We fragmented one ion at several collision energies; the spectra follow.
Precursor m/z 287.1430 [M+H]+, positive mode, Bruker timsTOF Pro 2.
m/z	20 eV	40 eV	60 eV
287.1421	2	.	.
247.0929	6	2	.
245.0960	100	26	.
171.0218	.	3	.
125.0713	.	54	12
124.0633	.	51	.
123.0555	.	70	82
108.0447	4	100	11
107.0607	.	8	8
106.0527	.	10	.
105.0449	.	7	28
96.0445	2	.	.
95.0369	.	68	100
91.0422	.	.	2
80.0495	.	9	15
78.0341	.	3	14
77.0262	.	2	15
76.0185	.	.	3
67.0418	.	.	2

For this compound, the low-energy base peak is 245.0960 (C10H17N2O3S+) and the high-energy base peak is 95.0369 (C5H5NO+).
Fragments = 245.0960 C10H17N2O3S+; 125.0713 C6H9N2O+; 124.0633 C6H8N2O+; 123.0555 C6H7N2O+; 108.0447 C6H6NO+; 106.0527 C6H6N2+; 105.0449 C6H5N2+; 95.0369 C5H5NO+
Formula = C13H22N2O3S
Smiles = S(=O)(=O)(CCCC)NCc1ccc(OC(C)C)nc1
